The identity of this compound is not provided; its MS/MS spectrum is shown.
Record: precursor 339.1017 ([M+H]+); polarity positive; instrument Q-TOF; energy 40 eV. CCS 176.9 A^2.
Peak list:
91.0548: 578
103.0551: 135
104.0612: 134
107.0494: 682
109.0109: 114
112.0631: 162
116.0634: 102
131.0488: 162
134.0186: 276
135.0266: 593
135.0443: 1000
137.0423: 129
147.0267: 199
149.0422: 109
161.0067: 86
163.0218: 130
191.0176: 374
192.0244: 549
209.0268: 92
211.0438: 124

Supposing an [M+H]+ ion, M works out to 339.1017 - 1.0073 = 338.0944 Da.
Mass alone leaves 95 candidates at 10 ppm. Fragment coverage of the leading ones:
C16H14N6OS -1.6 ppm, 92%
C15H18N2O5S +2.3 ppm, 100%
C8H16ClFN10S -2.5 ppm, 100%
C11H17F2N4O4P -3.3 ppm, 92%
C12H17ClF2N4O3 -3.8 ppm, 92%
Rather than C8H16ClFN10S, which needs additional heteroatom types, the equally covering C15H18N2O5S is selected (+2.3 ppm, RDBE 8).
Main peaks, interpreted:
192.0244 C10H8O2S+, loss of C5H11N2O3
191.0176 C10H7O2S+, loss of C5H12N2O3
147.0267 C9H7S+, loss of C6H12N2O5
135.0266 C8H7S+, loss of C7H12N2O5
134.0186 C8H6S+, loss of C7H13N2O5
131.0488 C9H7O+, loss of C6H12N2O4S
112.0631 C5H8N2O+, loss of C10H11O4S
103.0551 C8H7+, loss of C7H12N2O5S
91.0548 C7H7+, loss of C8H12N2O5S; benzyl/tropylium
Bond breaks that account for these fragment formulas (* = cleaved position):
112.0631 *Nc1c(C)noc1C
Result: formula C15H18N2O5S, SMILES Cc1noc(C)c1NS(=O)(=O)c1cc(C(=O)O)ccc1C(C)C
